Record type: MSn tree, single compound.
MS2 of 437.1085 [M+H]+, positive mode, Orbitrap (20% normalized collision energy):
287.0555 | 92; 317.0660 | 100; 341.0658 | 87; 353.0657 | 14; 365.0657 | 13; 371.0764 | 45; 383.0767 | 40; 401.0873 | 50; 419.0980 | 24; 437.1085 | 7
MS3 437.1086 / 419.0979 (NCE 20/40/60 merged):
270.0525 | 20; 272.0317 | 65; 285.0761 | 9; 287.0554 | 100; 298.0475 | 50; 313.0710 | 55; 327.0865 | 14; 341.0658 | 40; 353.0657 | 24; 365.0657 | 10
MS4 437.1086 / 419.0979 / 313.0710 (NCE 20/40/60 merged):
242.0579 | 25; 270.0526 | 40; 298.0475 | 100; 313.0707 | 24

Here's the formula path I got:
C20H21O11+, minus H2O gives C20H19O10+, minus C3H6O4 gives C17H13O6+
FORMULA: C20H20O11
CLASS: 1-benzopyrans
SMILES: c1(O)ccc2c(=O)c3c(O)c(C4OC(CO)C(O)C(O)C4O)c(O)cc3oc2c1OC
NAME: Irisxanthone
